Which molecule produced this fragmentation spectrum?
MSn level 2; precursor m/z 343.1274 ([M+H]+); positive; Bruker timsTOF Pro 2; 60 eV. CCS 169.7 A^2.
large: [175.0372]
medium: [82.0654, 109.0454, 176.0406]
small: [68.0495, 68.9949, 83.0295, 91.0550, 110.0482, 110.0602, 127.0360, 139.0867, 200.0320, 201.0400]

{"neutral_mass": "342.1191", "precursor_ion": "C16H18F3N2O3+", "fragments": "175.0372 C8H6F3O+; 82.0654 C5H8N+; 68.9949 CF3+", "formula": "C16H17F3N2O3", "rdbe": "8", "smiles": "C(=O)(Cc1ccc(OC(F)(F)F)cc1)N(C)Cc1c(C)noc1C"}
